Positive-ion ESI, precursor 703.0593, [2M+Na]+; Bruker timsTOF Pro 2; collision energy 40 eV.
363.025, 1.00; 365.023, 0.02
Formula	C14H13FN2O3S2
